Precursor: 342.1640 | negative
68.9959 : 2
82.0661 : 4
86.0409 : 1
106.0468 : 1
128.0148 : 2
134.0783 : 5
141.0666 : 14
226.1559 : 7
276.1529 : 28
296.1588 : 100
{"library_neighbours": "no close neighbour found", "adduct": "[M+HCOO]-", "formula": "C12H22F3N3O2", "rdbe": "2", "smiles": "CCC(C)C(NC(=O)NC(C)C(=O)N(C)C)C(F)(F)F", "instrument": "Bruker timsTOF Pro 2", "collision_energy": "20/40/60 eV combined", "ccs": "172.2"}
